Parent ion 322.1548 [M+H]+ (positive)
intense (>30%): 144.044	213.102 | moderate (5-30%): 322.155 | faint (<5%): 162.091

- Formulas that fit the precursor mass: C19H19N3O2 (-0.6 ppm), C16H23ClF3N (+1.3 ppm), C13H24ClF4NO (-2.3 ppm), C12H19N9S (-2.8 ppm), C13H25Cl2N5 (-3.7 ppm); 17 CHNOPSFCl formulas within 5 ppm
- Determine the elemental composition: C19H19N3O2
- Annotate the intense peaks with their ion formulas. 213.102 C13H13N2O+; 144.044 C9H6NO+
- Count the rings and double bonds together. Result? 12
- Predicted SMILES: Cc1ccc(OC2CCN(C(=O)c3ccc4cc[nH]c4c3)C2)nc1
- MS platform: Orbitrap ID-X
- Energy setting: NCE 20
